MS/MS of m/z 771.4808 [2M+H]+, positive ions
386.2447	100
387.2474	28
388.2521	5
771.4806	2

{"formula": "C22H31N3O3", "fragments": "386.2447 C22H32N3O3+", "instrument": "Bruker timsTOF Pro 2", "collision_energy": "20 eV", "ccs": "281.4"}
